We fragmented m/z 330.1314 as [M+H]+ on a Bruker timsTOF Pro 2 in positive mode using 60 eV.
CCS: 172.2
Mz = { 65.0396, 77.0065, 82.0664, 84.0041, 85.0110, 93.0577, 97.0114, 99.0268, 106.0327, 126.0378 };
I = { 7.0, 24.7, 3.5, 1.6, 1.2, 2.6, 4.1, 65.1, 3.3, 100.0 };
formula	C14H23N3O2S2
smiles	CCc1cnc(CNC(=O)N2CCS(=O)C(C)(C)CC2)s1
name	N-[(5-ethyl-1,3-thiazol-2-yl)methyl]-7,7-dimethyl-1-oxo-1lambda4,4-thiazepane-4-carboxamide
